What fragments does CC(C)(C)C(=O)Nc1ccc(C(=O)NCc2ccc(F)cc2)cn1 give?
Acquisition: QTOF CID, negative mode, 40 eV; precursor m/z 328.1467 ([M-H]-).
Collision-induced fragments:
93.0461 / 145 [C5H5N2-]
94.0293 / 59
120.0325 / 26 [C6H4N2O-]
121.0406 / 21 [C6H5N2O-]
125.0701 / 28
162.0318 / 62 [C7H4N3O2-]
177.1036 / 1000 [C10H13N2O-]
244.0892 / 281 [C13H11FN3O-]
245.0732 / 35
272.0802 / 20
328.1478 / 616 [C18H19FN3O2-]
Ion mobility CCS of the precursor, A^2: 192.4
